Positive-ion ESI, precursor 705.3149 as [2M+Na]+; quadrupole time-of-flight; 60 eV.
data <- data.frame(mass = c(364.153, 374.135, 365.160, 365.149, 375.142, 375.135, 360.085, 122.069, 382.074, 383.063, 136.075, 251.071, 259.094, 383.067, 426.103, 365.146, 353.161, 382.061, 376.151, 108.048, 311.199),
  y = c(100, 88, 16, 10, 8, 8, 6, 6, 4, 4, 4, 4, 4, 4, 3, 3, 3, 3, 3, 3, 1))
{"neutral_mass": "341.1627", "formula": "C20H23NO4", "smiles": "CCN(Cc1ccc(OC)cc1)C(=O)Cc1ccc2c(c1)OCCO2"}
